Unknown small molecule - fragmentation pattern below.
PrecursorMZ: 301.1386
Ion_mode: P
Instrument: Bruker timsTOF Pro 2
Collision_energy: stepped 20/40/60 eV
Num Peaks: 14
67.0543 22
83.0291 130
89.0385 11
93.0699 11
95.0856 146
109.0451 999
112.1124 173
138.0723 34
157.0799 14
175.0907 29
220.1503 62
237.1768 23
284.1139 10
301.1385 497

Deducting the [M+H]+ adduct from the precursor gives 301.1386 - 1.0073 = 300.1313 Da.
My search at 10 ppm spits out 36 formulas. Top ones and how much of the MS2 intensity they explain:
C12H15F3N6 +1.0 ppm, 90%
C14H21FN2O2S +1.8 ppm, 97%
C14H18F2N2O3 +9.2 ppm, 93%
Fragment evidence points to C14H21FN2O2S; deviation +1.8 ppm, 5 rings plus double bonds.
Interpreting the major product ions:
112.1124 C7H14N+, loss of C7H8FNO2S
109.0451 C7H6F+, loss of C7H16N2O2S; fluorobenzyl
95.0856 C7H11+, loss of C7H11FN2O2S
Each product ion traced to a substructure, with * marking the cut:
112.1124 *C1CCCCC1CN
109.0451 *Cc1cccc(F)c1
95.0856 *CC1CCCCC1*
The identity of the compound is C(N)C1CCCCC1NS(=O)(=O)Cc1cccc(F)c1, formula C14H21FN2O2S.
